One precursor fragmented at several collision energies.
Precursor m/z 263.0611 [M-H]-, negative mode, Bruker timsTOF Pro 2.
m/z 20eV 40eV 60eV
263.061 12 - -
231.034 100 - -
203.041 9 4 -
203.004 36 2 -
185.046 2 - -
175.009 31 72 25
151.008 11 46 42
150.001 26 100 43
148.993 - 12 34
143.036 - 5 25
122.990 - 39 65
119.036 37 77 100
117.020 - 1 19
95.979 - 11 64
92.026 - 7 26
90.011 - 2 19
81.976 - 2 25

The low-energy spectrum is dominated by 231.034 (C10H7N4OS-), the high-energy spectrum by 119.036 (C5H3N4-).
{"fragments": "231.034 C10H7N4OS-, 203.004 C8H3N4OS-, 175.009 C7H3N4S-, 151.008 C5H3N4S-, 148.993 C5HN4S-, 119.036 C5H3N4-, 117.020 C5HN4-", "formula": "C11H12N4O2S", "name": "methyl 2-cyclopropyl-2-(7H-purin-8-ylsulfanyl)acetate", "smiles": "COC(=O)C(Sc1nc2ncncc2[nH]1)C1CC1"}
